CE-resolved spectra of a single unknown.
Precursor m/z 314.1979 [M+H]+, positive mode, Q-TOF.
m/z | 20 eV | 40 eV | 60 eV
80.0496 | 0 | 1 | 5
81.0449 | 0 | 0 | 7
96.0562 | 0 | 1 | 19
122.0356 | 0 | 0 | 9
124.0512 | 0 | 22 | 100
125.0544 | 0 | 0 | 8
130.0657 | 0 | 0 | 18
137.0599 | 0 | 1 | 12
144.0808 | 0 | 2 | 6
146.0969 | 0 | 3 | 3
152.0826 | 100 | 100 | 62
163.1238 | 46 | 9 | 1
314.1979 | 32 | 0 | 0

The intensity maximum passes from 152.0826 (C7H10N3O+) at low energy to 124.0512 (C5H6N3O+) at high energy.
{"fragments": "163.1238 C10H15N2+; 152.0826 C7H10N3O+; 137.0599 C6H7N3O+; 130.0657 C9H8N+; 124.0512 C5H6N3O+; 96.0562 C4H6N3+", "formula": "C17H23N5O", "smiles": "CCc1cc(NC(=O)N2CCC(c3ccncc3)CC2)n(C)n1", "name": "N-(3-ethyl-1-methyl-1H-pyrazol-5-yl)-4-(pyridin-4-yl)piperidine-1-carboxamide"}
